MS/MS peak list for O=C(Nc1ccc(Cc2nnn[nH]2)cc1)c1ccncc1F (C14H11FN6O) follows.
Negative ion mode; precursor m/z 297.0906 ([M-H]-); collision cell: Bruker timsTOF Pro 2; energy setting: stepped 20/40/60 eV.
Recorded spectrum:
96.025 9 <C5H3FN->;
157.041 26;
248.071 15;
249.078 11;
254.074 30;
269.085 16;
297.091 100 <C14H10FN6O->
CCS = 178.8
